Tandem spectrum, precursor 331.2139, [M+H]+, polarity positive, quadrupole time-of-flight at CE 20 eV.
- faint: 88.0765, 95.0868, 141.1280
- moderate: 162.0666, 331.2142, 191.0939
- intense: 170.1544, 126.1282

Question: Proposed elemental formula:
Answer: C18H26N4O2
Question: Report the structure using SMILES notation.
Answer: Cc1ccnc(-c2noc(CNC(CCO)C3CCCCC3)n2)c1
